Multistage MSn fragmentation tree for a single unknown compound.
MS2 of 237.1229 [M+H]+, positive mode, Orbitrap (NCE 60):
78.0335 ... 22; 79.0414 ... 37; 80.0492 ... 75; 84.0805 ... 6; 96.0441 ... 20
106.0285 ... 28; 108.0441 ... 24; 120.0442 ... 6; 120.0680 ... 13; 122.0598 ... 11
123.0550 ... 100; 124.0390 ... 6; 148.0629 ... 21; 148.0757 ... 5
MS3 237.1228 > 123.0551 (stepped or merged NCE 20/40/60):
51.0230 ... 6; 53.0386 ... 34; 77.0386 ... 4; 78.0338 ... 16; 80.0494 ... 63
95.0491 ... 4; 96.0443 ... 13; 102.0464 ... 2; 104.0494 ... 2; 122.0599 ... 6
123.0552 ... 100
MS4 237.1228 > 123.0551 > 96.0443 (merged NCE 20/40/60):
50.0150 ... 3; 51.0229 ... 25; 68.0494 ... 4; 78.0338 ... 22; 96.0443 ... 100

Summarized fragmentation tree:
C12H17N2O3+ -(C6H10O2)-> C6H7N2O+ -(CHN)-> C5H6NO+
1. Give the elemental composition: C12H16N2O3
2. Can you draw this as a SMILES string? c1ccc(C(=O)NC(C)(C(=O)O)C(C)C)cn1
